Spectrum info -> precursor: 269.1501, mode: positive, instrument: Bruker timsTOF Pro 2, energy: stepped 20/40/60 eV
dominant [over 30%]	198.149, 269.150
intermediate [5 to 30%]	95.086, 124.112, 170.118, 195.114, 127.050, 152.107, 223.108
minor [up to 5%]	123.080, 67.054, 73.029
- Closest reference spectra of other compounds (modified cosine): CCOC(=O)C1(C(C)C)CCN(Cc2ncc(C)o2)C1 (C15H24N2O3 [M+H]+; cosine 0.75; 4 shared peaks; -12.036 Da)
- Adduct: [M+H-NH3]+
- Candidate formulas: C13H23N3O4 (+1.8 ppm), C13H23F4NO (-7.7 ppm), C13H26ClF2NO (+8.0 ppm), C12H26F2NO2P (+8.6 ppm); 12 CHNOPSFCl formulas within 10 ppm
- Provide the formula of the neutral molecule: C13H23N3O4
- Fragment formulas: 198.149 C11H20NO2+; 124.112 C8H14N+; 95.086 C7H11+
- What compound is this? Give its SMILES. CCOC(=O)C1CCC(C)N(CC(=O)NC(N)=O)C1C
